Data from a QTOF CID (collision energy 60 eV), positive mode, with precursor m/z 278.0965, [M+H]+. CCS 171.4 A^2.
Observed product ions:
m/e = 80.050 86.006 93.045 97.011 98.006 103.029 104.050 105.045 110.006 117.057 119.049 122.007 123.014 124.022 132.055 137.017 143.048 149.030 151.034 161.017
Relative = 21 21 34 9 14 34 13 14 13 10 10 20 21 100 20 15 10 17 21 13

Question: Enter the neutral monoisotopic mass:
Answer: 277.0885
Question: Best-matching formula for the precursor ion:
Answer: C13H16N3O2S+
Question: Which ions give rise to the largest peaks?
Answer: 161.017 C8H5N2S+; 122.007 C6H4NS+; 117.057 C8H7N+; 110.006 C5H4NS+; 105.045 C6H5N2+; 104.050 C7H6N+; 93.045 C5H5N2+; 86.006 C3H4NS+
Question: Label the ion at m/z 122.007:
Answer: C6H4NS+
Question: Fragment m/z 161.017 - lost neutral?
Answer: C5H11NO2
Question: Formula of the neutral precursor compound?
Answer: C13H15N3O2S
Question: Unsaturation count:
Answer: 8
Question: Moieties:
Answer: carboxylic acid; pyrazole; thiazole
Question: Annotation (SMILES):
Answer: CC(C)(C)n1cc(C=Cc2ncc(C(=O)O)s2)cn1
Question: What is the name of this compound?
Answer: 2-[2-(1-tert-butyl-1H-pyrazol-4-yl)ethenyl]-1,3-thiazole-5-carboxylic acid
